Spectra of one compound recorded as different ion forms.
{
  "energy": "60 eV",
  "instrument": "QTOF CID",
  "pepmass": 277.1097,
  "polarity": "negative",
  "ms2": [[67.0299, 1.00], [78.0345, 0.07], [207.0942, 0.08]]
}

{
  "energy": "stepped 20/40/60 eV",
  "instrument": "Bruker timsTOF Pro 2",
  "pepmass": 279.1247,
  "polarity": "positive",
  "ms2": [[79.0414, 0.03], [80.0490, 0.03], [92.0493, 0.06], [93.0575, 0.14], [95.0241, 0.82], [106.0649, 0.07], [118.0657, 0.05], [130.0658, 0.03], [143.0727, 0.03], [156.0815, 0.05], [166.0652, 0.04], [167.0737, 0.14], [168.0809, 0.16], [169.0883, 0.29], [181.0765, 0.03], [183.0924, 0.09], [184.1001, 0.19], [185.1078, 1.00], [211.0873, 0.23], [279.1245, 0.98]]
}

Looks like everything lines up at 278.1170 from 277.1097 as [M-H]-, 278.1174 from 279.1247 as [M+H]+ neutral.
formula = C16H14N4O
fragments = from the [M-H]- precursor, 78.0345 C5H4N-; 67.0299 C3H3N2-
smiles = O=C(Nc1ccc(Cc2ccncc2)cc1)c1cc[nH]n1
